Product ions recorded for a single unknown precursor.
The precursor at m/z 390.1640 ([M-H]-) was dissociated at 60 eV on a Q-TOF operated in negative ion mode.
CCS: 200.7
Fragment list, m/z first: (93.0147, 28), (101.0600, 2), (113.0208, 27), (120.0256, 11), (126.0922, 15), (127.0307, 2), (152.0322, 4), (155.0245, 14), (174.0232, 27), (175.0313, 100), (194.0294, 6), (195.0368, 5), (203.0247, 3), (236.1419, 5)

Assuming [M-H]-, subtracting the adduct gives 390.1640 + 1.0073 = 391.1713 Da for the neutral.
How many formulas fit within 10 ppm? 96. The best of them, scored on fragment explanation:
C20H23F2N3O3 +1.4 ppm, 99%
C15H27ClFN7S -2.2 ppm, 97%
C14H24F2N7O2P +4.0 ppm, 97%
C20H23F2N3O3 accounts for the largest share of fragment intensity and is selected (+1.4 ppm, RDBE 10).
Major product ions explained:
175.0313 C9H4FN2O-, loss of C11H18FNO2
174.0232 C9H3FN2O-, loss of C11H19FNO2
126.0922 C7H12NO-, loss of C13H10F2N2O2
113.0208 C6H3F2-, loss of C14H19N3O3
93.0147 C6H2F-, loss of C14H20FN3O3
The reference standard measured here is N-[4-(2,6-difluorophenyl)-1,3-oxazol-2-yl]-1-(2,2-dimethylpropanoyl)piperidine-3-carboxamide, C20H23F2N3O3, c1ccc(F)c(-c2coc(NC(=O)C3CCCN(C(=O)C(C)(C)C)C3)n2)c1F.
